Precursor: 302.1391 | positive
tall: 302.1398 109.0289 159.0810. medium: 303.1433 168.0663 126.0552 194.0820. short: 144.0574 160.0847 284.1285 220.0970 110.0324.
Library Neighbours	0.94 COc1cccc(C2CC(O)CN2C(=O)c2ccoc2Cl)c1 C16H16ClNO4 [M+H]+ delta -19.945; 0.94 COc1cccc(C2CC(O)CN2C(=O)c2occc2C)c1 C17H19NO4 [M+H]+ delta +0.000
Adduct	[M+H]+
Formula	C17H19NO4
Neutral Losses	H2O (water) to 284.1285
Smiles	COc1cccc(C2CC(O)CN2C(=O)c2coc(C)c2)c1
Instrument	Bruker timsTOF Pro 2
Collision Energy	20 eV
Ccs	169.8
